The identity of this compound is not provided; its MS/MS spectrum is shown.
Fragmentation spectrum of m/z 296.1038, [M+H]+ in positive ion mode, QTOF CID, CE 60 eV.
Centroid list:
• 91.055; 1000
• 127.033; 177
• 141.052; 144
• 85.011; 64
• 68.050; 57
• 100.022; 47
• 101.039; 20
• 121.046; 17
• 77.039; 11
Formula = C14H15F2N3S
Groups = secondary amine, benzene ring
Smiles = FC(F)C(NCc1nnc(C2CC2)s1)c1ccccc1
Name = [(5-cyclopropyl-1,3,4-thiadiazol-2-yl)methyl](2,2-difluoro-1-phenylethyl)amine
